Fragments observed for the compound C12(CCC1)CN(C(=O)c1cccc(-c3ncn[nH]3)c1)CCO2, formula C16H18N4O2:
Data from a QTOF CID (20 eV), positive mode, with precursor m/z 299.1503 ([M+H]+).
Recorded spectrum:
172.0509,100 "C9H6N3O+"; 299.1505,99 "C16H19N4O2+"; 216.0769,14 "C11H10N3O2+"; 212.1187,7
Collision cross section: 170.4
